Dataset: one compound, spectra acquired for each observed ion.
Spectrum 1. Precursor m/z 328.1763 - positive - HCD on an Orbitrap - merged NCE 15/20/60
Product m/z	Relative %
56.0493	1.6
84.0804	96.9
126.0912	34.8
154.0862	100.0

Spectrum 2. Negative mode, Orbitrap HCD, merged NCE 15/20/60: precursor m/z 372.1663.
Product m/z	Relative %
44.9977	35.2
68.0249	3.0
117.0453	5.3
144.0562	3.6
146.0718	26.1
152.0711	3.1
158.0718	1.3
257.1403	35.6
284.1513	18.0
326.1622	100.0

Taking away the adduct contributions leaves 327.1690 from 328.1763 as [M+H]+, 327.1681 from 372.1663 as [M+HCOO]-.
Formula	C17H21N5O2
Fragments	from the [M+H]+ precursor, 154.0862 C8H12NO2+; 126.0912 C7H12NO+; 84.0804 C5H10N+
Smiles	C1CCN(C(C)=O)C(C(=O)NCc2cccc(-n3cncn3)c2)C1
Name	1-acetyl-N-{[3-(1H-1,2,4-triazol-1-yl)phenyl]methyl}piperidine-2-carboxamide
